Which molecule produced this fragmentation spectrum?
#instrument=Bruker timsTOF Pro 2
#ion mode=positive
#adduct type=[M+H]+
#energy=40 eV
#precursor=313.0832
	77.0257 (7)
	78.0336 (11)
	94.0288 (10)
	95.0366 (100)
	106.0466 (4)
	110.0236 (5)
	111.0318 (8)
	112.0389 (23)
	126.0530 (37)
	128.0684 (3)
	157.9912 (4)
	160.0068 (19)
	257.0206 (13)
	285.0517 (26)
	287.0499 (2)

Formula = C11H15F3N2O3S
Groups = sulfonamide, pyridine, trifluoromethyl
Smiles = CCOc1ccc(S(=O)(=O)N(CC)CC(F)(F)F)cn1
Name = 6-ethoxy-N-ethyl-N-(2,2,2-trifluoroethyl)pyridine-3-sulfonamide
